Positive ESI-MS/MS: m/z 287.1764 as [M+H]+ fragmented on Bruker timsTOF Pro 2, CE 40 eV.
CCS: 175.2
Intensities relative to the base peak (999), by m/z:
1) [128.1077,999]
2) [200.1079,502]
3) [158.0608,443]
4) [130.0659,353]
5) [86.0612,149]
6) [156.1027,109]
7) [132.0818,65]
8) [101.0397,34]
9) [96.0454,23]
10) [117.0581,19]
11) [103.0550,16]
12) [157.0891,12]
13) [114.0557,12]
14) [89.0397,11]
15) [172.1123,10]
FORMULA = C17H22N2O2
FRAGMENTS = 200.1079 C13H14NO+; 158.0608 C10H8NO+; 156.1027 C8H14NO2+; 132.0818 C9H10N+; 130.0659 C9H8N+; 128.1077 C7H14NO+; 101.0397 C8H5+; 86.0612 C4H8NO+
RDBE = 8
SMILES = C#Cc1cccc(N(C)C(=O)CCCC(=O)NCCC)c1
